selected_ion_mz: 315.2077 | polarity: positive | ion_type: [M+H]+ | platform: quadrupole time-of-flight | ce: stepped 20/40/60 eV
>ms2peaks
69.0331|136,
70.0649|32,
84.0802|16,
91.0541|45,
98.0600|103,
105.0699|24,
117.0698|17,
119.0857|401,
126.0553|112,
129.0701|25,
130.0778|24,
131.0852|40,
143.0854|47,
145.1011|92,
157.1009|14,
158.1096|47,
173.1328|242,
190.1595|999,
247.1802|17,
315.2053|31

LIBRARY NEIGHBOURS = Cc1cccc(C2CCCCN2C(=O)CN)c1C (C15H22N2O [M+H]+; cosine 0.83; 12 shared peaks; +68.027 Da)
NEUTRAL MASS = 314.1994
FORMULA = C19H26N2O2
FRAGMENTS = 190.1595 C13H20N+; 173.1328 C13H17+; 145.1011 C11H13+; 143.0854 C11H11+; 126.0553 C6H8NO2+; 119.0857 C9H11+; 98.0600 C5H8NO+; 69.0331 C4H5O+
DIAGNOSTIC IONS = 91.0541 = benzyl/tropylium
SMILES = Cc1cccc(C2CCCCN2C(=O)CNC(=O)C2CC2)c1C
